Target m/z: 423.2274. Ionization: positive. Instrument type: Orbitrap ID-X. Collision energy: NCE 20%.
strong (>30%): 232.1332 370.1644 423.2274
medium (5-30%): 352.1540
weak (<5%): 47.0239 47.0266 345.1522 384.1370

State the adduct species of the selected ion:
[M+H]+
What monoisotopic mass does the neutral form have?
422.2206
Deduce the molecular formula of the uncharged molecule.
C25H30N2O4
Assign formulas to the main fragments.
352.1540 C21H22NO4+, 232.1332 C14H18NO2+
Which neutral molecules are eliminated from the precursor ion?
C4H9N (pyrrolidine) to 352.1540
Compound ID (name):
2-PHENOXY-1-(3-{[4-(PYRROLIDINE-1-CARBONYL)PHENOXY]METHYL}PIPERIDIN-1-YL)ETHAN-1-ONE
Tentative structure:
C1CCN(C(=O)c2ccc(OCC3CCCN(C(=O)COc4ccccc4)C3)cc2)C1
